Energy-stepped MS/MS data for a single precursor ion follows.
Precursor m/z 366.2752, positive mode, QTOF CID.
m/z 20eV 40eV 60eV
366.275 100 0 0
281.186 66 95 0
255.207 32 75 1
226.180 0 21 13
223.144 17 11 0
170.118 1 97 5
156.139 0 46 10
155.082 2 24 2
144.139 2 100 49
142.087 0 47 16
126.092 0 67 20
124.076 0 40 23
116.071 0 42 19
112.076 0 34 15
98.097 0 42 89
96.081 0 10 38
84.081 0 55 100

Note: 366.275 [C20H36N3O3+] is the top peak at low CE, replaced by 84.081 [C5H10N+] once the energy is high.
Adduct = [M+H]+
Fragments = 281.186 C15H25N2O3+; 255.207 C14H27N2O2+; 226.180 C13H24NO2+; 223.144 C12H19N2O2+; 170.118 C9H16NO2+; 156.139 C9H18NO+; 155.082 C7H11N2O2+; 144.139 C8H18NO+
Formula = C20H35N3O3
Smiles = CCOCC1CCCN(C(=O)C2CCCN(C(=O)NC3CCCC3)C2)C1
